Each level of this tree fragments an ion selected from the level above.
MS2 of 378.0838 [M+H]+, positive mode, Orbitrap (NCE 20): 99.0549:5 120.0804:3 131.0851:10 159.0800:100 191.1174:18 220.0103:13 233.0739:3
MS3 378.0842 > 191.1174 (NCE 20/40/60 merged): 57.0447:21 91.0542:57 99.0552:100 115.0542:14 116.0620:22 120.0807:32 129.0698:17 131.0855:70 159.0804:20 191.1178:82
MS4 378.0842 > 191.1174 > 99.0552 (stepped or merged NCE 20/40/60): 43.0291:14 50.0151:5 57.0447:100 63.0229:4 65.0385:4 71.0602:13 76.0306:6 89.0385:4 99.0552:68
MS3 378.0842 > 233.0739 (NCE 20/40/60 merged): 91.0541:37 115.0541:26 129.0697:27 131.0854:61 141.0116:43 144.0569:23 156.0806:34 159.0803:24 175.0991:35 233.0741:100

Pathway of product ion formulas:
C18H18ClFN3OS+ -(C7H3ClFNS)-> C11H15N2O+ -(C7H8)-> C4H7N2O+
C18H18ClFN3OS+ -(C6H5ClFN)-> C12H13N2OS+
Question: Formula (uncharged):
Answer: C18H17ClFN3OS
Question: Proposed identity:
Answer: N-(3-chloro-4-fluorophenyl)-2-{[2-(4-methylphenyl)cyclopropyl]carbonyl}hydrazinecarbothioamide
Question: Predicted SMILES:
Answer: C(=S)(NNC(=O)C1CC1c1ccc(C)cc1)Nc1ccc(F)c(Cl)c1
